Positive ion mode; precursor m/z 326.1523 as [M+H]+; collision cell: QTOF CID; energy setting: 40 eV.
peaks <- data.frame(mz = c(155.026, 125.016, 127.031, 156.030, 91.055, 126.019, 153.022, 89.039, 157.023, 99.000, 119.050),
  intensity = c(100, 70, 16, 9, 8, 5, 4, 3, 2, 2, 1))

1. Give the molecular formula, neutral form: C17H24ClNO3
2. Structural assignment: COc1ccc(Cl)cc1CN1CCCC1C1COCCC1O
